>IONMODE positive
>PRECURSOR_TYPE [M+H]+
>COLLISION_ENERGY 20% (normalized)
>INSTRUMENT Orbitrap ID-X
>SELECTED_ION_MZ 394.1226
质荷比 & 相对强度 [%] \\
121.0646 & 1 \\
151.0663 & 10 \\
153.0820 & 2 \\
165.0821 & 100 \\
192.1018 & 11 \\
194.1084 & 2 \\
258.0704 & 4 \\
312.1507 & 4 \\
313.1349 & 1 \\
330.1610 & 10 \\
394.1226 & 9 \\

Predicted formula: C18H20FN3O4S. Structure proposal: c1ccc(OCC(=O)NCCN2c3cc(F)ccc3N(C)S2(=O)=O)cc1C.
